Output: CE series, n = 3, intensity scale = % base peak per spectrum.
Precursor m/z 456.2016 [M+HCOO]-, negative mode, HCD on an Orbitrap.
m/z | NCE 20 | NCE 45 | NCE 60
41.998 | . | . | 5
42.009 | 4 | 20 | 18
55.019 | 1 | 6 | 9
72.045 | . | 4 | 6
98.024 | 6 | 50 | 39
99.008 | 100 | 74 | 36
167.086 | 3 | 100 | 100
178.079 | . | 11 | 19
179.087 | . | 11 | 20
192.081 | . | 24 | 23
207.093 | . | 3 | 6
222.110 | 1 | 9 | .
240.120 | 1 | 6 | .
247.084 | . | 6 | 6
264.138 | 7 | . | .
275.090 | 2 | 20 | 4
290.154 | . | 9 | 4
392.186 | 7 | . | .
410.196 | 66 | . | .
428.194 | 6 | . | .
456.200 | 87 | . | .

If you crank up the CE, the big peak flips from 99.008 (C4H3O3-) to 167.086 (C13H11-).
Fragments	410.196 C24H28NO5-, 192.081 C14H10N-, 179.087 C14H11-, 178.079 C14H10-, 167.086 C13H11-, 99.008 C4H3O3-, 98.024 C4H4NO2-
Formula	C24H29NO5
Name	Sacubitril
Smiles	CCOC(=O)C(C)CC(Cc1ccc(-c2ccccc2)cc1)NC(=O)CCC(=O)O
